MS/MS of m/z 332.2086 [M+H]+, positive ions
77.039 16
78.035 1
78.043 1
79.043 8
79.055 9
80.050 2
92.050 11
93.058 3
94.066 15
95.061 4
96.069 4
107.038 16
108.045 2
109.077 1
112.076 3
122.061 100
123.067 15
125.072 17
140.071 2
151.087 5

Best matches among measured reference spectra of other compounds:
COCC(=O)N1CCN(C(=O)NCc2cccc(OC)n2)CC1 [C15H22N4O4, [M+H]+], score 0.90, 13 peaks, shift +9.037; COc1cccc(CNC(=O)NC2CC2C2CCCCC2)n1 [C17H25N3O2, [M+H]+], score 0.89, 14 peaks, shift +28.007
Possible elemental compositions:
C9H27ClFN9O (+0.6 ppm), C17H25N5O2 (+1.5 ppm), C15H30N3O3P (-3.5 ppm), C16H30ClN3O2 (-4.0 ppm), C12H25F4N5O (+5.4 ppm); 16 CHNOPSFCl formulas within 10 ppm
Neutral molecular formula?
C17H25N5O2
Write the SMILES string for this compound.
COc1cccc(CNCC2OCCN(C)C2c2ccnn2C)n1
Which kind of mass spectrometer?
Bruker timsTOF Pro 2
CE:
60 eV
Collision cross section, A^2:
178.5
